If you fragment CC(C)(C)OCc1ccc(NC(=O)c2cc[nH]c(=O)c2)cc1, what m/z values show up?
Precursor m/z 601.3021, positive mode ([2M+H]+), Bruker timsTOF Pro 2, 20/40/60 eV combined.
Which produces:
227.0821   999; 245.0930   220; 122.0240   161; 301.1558   156; 107.0498   145
